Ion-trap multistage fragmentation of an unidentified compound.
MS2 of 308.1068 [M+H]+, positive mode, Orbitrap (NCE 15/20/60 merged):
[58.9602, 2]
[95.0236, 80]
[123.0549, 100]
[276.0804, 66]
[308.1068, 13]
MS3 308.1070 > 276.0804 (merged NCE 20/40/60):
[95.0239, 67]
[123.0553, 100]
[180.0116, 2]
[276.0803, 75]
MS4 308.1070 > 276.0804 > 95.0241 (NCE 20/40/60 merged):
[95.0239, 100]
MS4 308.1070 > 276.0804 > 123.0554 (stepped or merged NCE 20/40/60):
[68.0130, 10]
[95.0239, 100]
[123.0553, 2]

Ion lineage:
C14H18N3O3S+ -(CH4O)-> C13H14N3O2S+ -(C9H11NOS)-> C4H3N2O+
C14H18N3O3S+ -(CH4O)-> C13H14N3O2S+ -(C7H7NOS)-> C6H7N2O+
1. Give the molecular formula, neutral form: C14H17N3O3S
2. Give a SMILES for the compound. C(=O)(Nc1sc(C)c(C)c1C(=O)OC)c1cnn(CC)c1
